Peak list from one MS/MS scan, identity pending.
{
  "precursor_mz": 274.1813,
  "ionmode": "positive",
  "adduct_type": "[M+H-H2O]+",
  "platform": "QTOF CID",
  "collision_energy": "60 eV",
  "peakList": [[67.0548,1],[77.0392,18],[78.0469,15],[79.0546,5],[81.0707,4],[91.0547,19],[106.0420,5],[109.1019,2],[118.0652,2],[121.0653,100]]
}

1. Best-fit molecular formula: C17H25NO3
2. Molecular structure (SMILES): COc1ccc(CC(=O)NCC2(O)CCCCCC2)cc1
